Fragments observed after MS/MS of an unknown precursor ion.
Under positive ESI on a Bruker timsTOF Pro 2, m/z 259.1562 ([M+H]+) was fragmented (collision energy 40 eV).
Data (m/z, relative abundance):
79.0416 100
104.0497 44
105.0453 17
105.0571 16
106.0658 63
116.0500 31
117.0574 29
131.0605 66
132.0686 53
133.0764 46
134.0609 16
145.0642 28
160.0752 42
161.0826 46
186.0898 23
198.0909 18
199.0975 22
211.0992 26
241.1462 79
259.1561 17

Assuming [M+H]+, subtracting the adduct gives 259.1562 - 1.0073 = 258.1489 Da for the neutral.
Considering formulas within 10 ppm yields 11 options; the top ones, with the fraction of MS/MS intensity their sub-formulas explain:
C11H19FN4O2 -1.1 ppm, 38%
C12H23N2O2P -3.1 ppm, 43%
C14H18N4O +3.3 ppm, 97%
C9H18F4N4 +8.4 ppm, 36%
C7H15FN10 +9.3 ppm, 88%
Anyone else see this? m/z 241.1462 fits C14H17N4+ from C14H18N4O but nothing from C7H15FN10.
Record: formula C14H18N4O; mass accuracy +3.3 ppm; RDBE 8; chosen by fragment support.
Can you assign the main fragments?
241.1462 C14H17N4+, loss of water (H2O)
211.0992 C12H11N4+, loss of C2H8O
199.0975 C11H11N4+, loss of C3H8O
161.0826 C8H9N4+, loss of C6H10O
79.0416 C5H5N+, loss of C9H14N3O
Explained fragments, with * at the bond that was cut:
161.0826 *Nc1cc(-c2ccncc2)n[nH]1
79.0416 *c1ccncc1
Name: 4-methyl-N-[3-(pyridin-4-yl)-1H-pyrazol-5-yl]pentanamide; Formula: C14H18N4O; SMILES: C(=O)(CCC(C)C)Nc1cc(-c2ccncc2)n[nH]1
